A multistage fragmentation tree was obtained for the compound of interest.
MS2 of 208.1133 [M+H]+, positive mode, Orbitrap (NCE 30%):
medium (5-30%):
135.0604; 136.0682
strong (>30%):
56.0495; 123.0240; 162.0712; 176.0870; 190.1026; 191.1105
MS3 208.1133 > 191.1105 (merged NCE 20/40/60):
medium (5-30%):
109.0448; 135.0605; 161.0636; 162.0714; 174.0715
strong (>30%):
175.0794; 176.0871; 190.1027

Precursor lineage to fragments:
C12H15FNO+ -(HO)-> C12H14FN+
{"formula": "C12H14FNO", "smiles": "CC(=Cc1ccc(F)cc1)C(CC)=NO"}
